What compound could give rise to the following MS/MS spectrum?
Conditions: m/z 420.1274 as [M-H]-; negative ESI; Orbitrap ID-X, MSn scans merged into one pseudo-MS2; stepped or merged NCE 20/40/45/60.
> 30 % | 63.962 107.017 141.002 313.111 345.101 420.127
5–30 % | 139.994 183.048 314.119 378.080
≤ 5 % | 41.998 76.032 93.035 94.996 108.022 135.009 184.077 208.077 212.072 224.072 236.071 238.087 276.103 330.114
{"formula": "C24H23NO4S", "smiles": "Cc1ccc(NC(=O)c2ccc(S(=O)(=O)C(C)C)cc2)c(C(=O)c2ccccc2)c1"}
